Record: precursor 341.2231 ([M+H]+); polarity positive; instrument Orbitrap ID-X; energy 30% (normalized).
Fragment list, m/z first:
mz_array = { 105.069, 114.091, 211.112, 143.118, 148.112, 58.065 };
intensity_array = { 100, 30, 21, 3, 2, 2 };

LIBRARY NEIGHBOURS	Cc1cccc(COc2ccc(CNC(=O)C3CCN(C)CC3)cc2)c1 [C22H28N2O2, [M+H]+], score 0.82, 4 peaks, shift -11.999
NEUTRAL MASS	340.2151
CANDIDATE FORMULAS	C14H28N8S (+0.2 ppm), C15H34Cl2N4 (-0.7 ppm), C21H28N2O2 (+2.2 ppm), C15H30F2N2O4 (-4.5 ppm); 15 CHNOPSFCl formulas within 5 ppm
FORMULA	C21H28N2O2
RDBE	9
SMILES	Cc1ccc(COc2ccccc2CNCCN2CCOCC2)cc1
